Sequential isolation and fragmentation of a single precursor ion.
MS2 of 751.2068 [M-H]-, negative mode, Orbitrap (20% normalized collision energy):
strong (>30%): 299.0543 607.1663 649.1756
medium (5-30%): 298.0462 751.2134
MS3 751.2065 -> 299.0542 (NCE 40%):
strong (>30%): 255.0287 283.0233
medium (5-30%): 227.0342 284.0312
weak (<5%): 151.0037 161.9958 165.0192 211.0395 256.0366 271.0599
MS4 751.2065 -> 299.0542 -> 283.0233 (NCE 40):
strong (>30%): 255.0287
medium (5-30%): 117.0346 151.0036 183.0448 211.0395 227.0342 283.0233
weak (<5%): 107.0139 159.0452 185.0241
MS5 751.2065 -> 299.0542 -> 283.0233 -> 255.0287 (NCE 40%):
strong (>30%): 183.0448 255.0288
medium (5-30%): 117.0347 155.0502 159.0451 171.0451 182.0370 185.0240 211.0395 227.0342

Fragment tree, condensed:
C34H39O19- -(C18H28O13)-> C16H11O6- -(CH4)-> C15H7O6- -(CO)-> C14H7O5-
Q: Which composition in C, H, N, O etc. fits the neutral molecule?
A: C34H40O19
Q: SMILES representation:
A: COc1cc(O)c2c(=O)c(OC3OC(COC(=O)CC(C)(O)CC(=O)O)C(OC4OC(C)C(O)C(O)C4O)C(O)C3O)c(-c3ccc(O)cc3)oc2c1
